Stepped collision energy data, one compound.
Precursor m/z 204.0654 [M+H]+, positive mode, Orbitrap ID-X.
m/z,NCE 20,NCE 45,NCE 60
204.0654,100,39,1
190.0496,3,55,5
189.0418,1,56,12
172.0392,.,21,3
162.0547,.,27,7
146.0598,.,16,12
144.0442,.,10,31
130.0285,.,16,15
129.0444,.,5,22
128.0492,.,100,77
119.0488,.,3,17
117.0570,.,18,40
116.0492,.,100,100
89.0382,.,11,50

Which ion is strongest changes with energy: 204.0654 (C11H10NO3+) at the low end, 116.0492 (C8H6N+) at the high end.
{"fragments": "190.0496 C10H8NO3+, 189.0418 C10H7NO3+, 172.0392 C10H6NO2+, 162.0547 C9H8NO2+, 146.0598 C9H8NO+, 144.0442 C9H6NO+, 128.0492 C9H6N+, 117.0570 C8H7N+", "formula": "C11H9NO3", "smiles": "COc1cc(C(=O)O)c2ccccc2n1"}
